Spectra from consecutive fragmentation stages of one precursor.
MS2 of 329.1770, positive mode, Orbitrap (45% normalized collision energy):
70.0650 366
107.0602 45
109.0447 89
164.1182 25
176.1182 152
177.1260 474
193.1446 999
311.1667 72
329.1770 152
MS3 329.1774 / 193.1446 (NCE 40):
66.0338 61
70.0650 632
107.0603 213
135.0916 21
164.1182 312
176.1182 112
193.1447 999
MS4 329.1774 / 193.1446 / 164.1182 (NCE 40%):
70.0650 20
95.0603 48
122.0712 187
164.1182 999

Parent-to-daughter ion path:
C18H22FN4O+, minus C8H5FO gives C10H17N4+, minus CH3N gives C9H14N3+
1. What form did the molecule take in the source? [M+H]+
2. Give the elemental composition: C18H21FN4O
3. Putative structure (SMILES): Cc1cc(N2CCCC2)nc(CNC(=O)Cc2ccc(F)cc2)n1
